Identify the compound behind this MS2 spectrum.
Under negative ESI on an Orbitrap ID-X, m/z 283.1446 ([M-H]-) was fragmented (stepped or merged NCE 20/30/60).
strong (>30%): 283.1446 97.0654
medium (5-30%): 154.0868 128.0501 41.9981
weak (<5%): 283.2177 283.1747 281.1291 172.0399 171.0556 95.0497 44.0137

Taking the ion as [M-H]-, the neutral mass is 283.1446 + 1.0073 = 284.1519 Da.
11 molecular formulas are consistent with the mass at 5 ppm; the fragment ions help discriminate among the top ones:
C7H18F2N8O2 -0.7 ppm, 100%
C17H20N2O2 -2.1 ppm, 100%
C8H22FN6O2P -2.5 ppm, 99%
Equal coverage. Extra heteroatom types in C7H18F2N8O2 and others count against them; C17H20N2O2 stands (-2.1 ppm, RDBE 9).
Peak-by-peak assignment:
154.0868 C8H12NO2-, loss of C9H7N
128.0501 C9H6N-, loss of C8H13NO2
97.0654 C6H9O-, loss of C11H10N2O
41.9981 CNO-, loss of C16H19NO; cyanate
Formula C17H20N2O2 - structure C1CCCC1(CO)CNC(=O)c1ccnc2ccccc12.
